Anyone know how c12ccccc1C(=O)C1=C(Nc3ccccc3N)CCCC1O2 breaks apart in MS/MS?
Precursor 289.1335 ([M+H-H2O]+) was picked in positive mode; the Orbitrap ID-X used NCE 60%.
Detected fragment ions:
# 5-30%
79.0541 [C6H7+] 92.0494 [C6H6N+] 95.0491 [C6H7O+] 119.0603 132.0681 [C8H8N2+] 168.0809 [C12H10N+] 181.0648 [C13H9O+] 182.0838 [C12H10N2+] 195.0917 [C13H11N2+] 211.0867 [C13H11N2O+] 222.0915 [C15H12NO+] 232.0997 [C16H12N2+] 233.1076 [C16H13N2+] 261.1375 [C18H17N2+] 272.1071 [C19H14NO+] 273.1028 [C18H13N2O+] 274.1105 [C18H14N2O+] 287.1180 289.1338 [C19H17N2O+]
# 30-100%
261.1023 [C17H13N2O+]
